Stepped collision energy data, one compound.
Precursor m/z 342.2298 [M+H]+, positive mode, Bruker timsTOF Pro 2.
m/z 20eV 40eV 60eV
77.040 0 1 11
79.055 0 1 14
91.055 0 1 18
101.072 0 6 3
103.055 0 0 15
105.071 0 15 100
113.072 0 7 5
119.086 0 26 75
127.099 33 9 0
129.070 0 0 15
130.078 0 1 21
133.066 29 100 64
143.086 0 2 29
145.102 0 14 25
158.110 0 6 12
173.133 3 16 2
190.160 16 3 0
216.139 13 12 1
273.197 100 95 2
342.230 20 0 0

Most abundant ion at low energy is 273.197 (C17H25N2O+); at high energy it is 105.071 (C8H9+).
Fragments: 273.197 C17H25N2O+; 216.139 C14H18NO+; 190.160 C13H20N+; 173.133 C13H17+; 158.110 C12H14+; 145.102 C11H13+; 143.086 C11H11+; 130.078 C10H10+
Formula: C19H27N5O
Smiles: Cc1cccc(C2CCCCN2C(=O)NC(C)Cn2cncn2)c1C
